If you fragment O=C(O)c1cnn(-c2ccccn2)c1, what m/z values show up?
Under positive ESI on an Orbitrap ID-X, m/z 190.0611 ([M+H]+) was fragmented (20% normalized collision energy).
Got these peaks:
96.044,4; 117.057,2; 146.071,16; 172.051,6; 190.061,100
